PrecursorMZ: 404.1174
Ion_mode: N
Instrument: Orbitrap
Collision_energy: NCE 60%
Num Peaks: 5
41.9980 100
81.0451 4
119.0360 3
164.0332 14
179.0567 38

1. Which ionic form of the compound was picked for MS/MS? [M-H]-
2. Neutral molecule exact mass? 405.1249
3. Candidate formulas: C18H17F2N5O4 (-0.5 ppm), C13H20F5N5O2S (-2.7 ppm), C10H22Cl2F5N7 (+3.2 ppm), C15H24ClF4N3OS (-4.4 ppm); 76 CHNOPSFCl formulas within 5 ppm
4. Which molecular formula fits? C18H17F2N5O4
5. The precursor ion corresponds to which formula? C18H16F2N5O4-
6. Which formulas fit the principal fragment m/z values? 179.0567 C7H7N4O2-, 119.0360 C5H3N4-, 41.9980 CNO-
7. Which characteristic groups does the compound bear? amide; imide; urea; benzene ring; imidazole
8. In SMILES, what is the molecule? Cn1ccnc1C1(CNC(=O)c2ccc(OC3CC3(F)F)cc2)NC(=O)NC1=O
